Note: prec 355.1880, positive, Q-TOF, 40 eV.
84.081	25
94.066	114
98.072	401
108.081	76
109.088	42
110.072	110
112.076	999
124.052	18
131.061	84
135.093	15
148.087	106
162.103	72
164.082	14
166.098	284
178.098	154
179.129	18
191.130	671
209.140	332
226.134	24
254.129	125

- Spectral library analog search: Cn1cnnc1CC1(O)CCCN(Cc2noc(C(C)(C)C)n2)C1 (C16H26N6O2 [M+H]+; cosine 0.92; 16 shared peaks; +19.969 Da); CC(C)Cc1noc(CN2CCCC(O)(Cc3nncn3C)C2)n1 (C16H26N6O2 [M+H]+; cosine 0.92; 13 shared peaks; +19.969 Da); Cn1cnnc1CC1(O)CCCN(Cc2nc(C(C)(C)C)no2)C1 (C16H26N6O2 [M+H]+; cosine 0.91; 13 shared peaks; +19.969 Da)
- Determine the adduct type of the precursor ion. [M+H]+
- Which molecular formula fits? C18H22N6O2
- Which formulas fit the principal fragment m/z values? 191.130 C10H15N4+; 112.076 C6H10NO+; 98.072 C4H8N3+
- Detected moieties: alcohol; tertiary amine; benzene ring; piperidine
- Which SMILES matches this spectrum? Cn1cnnc1CC1(O)CCCN(Cc2nc(-c3ccccc3)no2)C1
- What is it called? 3-[(4-methyl-4H-1,2,4-triazol-3-yl)methyl]-1-[(3-phenyl-1,2,4-oxadiazol-5-yl)methyl]piperidin-3-ol
